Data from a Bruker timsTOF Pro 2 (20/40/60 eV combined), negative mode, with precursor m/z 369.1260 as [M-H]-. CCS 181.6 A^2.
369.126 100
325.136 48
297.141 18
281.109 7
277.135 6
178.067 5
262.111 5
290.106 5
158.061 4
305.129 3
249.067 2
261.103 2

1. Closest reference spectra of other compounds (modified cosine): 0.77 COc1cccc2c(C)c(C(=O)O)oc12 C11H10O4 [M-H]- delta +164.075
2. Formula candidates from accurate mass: C20H19FN2O4 (+1.1 ppm), C13H25ClFN4O3P (-1.1 ppm), C18H24FO5P (-3.4 ppm), C13H28ClN4O2PS (-7.1 ppm); 108 CHNOPSFCl formulas within 10 ppm
3. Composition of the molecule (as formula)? C20H19FN2O4
4. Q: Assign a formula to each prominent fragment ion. 325.136 C19H18FN2O2-; 297.141 C18H18FN2O-; 290.106 C18H14N2O2-; 281.109 C17H14FN2O-; 277.135 C18H17N2O-; 178.067 C10H9FNO-; 158.061 C10H8NO-
5. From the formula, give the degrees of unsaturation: 12
6. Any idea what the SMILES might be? CN(Cc1ccc(C(=O)O)cc1)C(=O)c1cc(N2CCCC2=O)ccc1F
